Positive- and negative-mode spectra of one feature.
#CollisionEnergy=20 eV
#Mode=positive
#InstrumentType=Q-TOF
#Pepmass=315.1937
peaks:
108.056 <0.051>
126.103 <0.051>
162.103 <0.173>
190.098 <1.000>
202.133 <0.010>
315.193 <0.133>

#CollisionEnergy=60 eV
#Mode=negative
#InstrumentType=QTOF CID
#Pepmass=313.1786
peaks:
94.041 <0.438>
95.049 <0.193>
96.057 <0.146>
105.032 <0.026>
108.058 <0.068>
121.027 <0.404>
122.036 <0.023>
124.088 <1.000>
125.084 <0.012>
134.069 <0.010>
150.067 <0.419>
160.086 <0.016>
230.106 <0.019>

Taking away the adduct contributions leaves 314.1864 from 315.1937 as [M+H]+, 314.1859 from 313.1786 as [M-H]-.
Formula: C16H22N6O
Fragments: from the [M+H]+ precursor, 190.098 C10H12N3O+, 162.103 C9H12N3+, 126.103 C6H12N3+, 108.056 C5H6N3+
Smiles: c1(NC(=O)C2CCN(c3cnccn3)CC2)cc(CCC)[nH]n1
Name: N-(5-propyl-1H-pyrazol-3-yl)-1-(pyrazin-2-yl)piperidine-4-carboxamide
